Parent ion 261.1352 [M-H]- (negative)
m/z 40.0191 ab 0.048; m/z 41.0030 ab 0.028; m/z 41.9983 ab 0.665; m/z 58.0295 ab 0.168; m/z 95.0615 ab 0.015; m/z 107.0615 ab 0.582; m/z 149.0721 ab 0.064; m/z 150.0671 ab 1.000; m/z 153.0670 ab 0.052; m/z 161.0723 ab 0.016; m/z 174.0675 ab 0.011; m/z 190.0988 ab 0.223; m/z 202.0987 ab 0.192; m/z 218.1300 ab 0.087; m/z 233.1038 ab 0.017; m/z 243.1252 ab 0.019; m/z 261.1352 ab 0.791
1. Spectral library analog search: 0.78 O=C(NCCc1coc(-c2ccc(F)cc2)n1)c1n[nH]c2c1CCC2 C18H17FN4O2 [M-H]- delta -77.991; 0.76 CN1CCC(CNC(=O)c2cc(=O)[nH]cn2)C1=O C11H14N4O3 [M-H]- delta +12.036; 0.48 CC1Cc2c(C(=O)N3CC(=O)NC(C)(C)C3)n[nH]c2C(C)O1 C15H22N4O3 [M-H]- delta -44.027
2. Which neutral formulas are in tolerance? C8H19ClN8 (+1.4 ppm), C13H18N4O2 (-1.9 ppm), C8H18F4N4O (+3.1 ppm); 5 CHNOPSFCl formulas within 5 ppm
3. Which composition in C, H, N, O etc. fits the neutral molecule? C13H18N4O2
4. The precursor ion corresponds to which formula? C13H17N4O2-
5. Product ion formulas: 150.0671 C7H8N3O-; 107.0615 C6H7N2-; 41.9983 CNO-
6. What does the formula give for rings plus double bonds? 7
7. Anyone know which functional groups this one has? amide, pyrimidine
8. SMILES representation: Cc1ncc(C(=O)NC2(CC(N)=O)CCC2)c(C)n1
9. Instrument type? Orbitrap ID-X, MSn scans merged into one pseudo-MS2
10. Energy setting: merged NCE 20/30/40/60
